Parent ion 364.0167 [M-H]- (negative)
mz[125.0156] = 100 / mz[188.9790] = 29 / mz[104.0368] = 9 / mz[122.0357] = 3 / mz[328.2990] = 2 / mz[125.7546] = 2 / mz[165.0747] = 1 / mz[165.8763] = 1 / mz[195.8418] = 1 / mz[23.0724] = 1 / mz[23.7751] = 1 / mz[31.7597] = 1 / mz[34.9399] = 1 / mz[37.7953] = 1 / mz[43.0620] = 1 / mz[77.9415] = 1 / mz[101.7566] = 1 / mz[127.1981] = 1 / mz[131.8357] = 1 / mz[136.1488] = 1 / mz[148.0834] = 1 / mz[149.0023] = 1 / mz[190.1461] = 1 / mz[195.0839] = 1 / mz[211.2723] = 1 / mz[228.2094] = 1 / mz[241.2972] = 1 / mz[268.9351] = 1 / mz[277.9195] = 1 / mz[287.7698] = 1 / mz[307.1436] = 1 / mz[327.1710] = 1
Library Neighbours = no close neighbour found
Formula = C15H12ClN3O4S
Fragments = 188.9790 C7H6ClO2S-, 125.0156 C7H6Cl-
Name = 5-(5-chloro-2-methylbenzenesulfonamido)-1H-indazole-3-carboxylic acid
Smiles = Cc1ccc(Cl)cc1S(=O)(=O)Nc1ccc2[nH]nc(C(=O)O)c2c1
Instrument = Bruker timsTOF Pro 2
Collision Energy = 60 eV
Ccs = 173.4
